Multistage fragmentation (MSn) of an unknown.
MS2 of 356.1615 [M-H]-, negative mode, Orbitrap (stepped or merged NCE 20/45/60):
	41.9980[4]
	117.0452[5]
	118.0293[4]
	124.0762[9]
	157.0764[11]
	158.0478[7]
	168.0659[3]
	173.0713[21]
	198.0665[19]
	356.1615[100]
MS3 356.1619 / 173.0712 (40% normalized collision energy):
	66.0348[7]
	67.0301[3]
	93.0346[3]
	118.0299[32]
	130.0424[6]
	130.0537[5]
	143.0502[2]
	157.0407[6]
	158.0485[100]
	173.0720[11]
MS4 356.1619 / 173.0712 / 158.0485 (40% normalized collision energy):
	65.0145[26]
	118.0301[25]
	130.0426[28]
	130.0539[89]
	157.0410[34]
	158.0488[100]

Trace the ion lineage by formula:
C19H22N3O4-, minus C9H13NO3 gives C10H9N2O-, minus CH3 gives C9H6N2O-
Formula: C19H23N3O4
Smiles: c1(-c2nn(C)cc2C(=O)NC2CCC(C(=O)O)CC2)ccccc1OC
